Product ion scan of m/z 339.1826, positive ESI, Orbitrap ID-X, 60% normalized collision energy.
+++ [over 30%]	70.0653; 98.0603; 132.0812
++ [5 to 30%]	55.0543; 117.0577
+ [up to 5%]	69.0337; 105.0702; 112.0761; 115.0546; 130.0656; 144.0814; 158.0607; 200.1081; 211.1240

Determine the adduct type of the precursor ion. [M+H]+. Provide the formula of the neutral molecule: C19H22N4O2. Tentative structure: CC(=O)N1CCC(C(=O)N2CC(n3cccn3)Cc3ccccc32)C1.
